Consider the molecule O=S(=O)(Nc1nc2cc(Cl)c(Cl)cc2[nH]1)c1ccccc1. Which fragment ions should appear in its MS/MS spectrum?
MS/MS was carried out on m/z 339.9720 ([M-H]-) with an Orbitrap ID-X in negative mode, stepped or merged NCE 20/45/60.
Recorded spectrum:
339.971	100	C13H8Cl2N3O2S-
276.009	16
198.970	58	C7H3Cl2N3-
141.001	69	C6H5O2S-
93.034	4
63.962	13	O2S-
